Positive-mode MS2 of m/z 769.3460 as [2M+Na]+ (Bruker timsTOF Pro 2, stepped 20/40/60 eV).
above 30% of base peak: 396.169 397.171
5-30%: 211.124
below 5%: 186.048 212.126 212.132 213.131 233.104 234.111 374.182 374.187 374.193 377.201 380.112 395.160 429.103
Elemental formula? C23H23N3O2
Major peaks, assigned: 396.169 C23H23N3NaO2+, 211.124 C14H15N2+
Predicted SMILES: c1(Cn2ncc3c2CCCC3NC(=O)C2Cc3ccccc3O2)ccccc1
